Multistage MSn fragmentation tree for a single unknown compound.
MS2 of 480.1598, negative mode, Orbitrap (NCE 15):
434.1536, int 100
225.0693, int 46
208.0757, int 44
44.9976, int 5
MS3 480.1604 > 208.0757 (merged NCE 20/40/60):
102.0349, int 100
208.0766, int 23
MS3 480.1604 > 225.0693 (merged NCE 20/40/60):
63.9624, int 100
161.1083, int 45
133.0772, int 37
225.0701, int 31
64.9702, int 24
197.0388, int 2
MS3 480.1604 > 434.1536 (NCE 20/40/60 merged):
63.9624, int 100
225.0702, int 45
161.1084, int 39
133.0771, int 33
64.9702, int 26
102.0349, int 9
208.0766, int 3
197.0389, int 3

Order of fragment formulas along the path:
C25H26N3O5S- -(C15H13NO3)-> C10H13N2O2S-
C25H26N3O5S- -(CH2O2)-> C24H24N3O3S-
1. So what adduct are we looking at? [M+HCOO]-
2. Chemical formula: C24H25N3O3S
3. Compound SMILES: c1(NC(=O)NC(c2ccccc2)c2ccccc2)cc(N2CCCS2(=O)=O)ccc1C
